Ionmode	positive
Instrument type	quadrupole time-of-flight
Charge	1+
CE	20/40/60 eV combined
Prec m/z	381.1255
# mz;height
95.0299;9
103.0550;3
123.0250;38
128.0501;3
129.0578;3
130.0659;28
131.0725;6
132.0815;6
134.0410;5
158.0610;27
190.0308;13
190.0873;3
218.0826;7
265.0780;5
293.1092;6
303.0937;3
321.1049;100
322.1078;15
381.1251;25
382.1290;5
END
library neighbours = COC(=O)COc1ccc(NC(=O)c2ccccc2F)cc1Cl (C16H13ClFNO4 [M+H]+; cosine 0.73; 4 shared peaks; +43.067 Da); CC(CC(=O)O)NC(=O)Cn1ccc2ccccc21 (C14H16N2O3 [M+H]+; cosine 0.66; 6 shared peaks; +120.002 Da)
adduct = [M+H]+
neutral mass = 380.1172
formula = C21H17FN2O4
fragments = 321.1049 C19H14FN2O2+, 293.1092 C18H14FN2O+, 190.0308 C10H5FNO2+, 134.0410 C8H5FN+, 95.0299 C6H4F+
rdbe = 14
smiles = COC(=O)C1CCN(C(=O)c2cc(-c3ccc(F)cc3)on2)c2ccccc21
